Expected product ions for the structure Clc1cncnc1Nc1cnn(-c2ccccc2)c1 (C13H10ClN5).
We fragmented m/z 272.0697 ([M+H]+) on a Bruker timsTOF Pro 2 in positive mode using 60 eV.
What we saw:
# LARGE [30-100%]
77.0395,116.0500,155.0609,89.0391,87.9957,115.0063,104.0502,142.0169
CCS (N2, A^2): 167.0
